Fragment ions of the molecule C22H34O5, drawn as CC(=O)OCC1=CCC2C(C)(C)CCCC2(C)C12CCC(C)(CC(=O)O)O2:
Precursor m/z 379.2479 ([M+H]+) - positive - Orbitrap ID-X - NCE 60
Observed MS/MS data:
TALL: 69.070 [C5H9+],145.101 [C11H13+],159.117 [C12H15+],171.117 [C13H15+],201.164 [C15H21+]. MEDIUM: 55.054 [C4H7+],67.054 [C5H7+],71.049 [C4H7O+],81.070 [C6H9+],93.070 [C7H9+],95.085 [C7H11+],105.070 [C8H9+],107.085 [C8H11+],119.085 [C9H11+],131.085 [C10H11+],133.101 [C10H13+],143.085 [C11H11+],157.101 [C12H13+],173.133 [C13H17+],186.141 [C14H18+].
